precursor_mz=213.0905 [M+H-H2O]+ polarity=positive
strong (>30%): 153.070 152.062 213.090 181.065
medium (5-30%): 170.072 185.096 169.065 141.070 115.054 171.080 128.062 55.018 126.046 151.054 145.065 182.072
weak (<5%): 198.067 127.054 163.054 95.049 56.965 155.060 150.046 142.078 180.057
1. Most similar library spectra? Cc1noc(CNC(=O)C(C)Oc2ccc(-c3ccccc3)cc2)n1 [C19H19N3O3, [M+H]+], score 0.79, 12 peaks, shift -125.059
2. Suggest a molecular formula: C14H14O3
3. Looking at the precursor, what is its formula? C14H13O2+
4. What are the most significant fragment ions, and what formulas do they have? 181.065 C13H9O+; 153.070 C12H9+; 152.062 C12H8+
5. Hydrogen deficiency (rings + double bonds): 8
6. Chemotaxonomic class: Phenylpropanoids and polyketides / Kavalactones
7. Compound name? Kawain
8. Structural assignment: COC1=CC(=O)OC(C=Cc2ccccc2)C1
9. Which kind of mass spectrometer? Orbitrap ID-X, MSn scans merged into one pseudo-MS2
10. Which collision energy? stepped or merged NCE 20/30/40/60
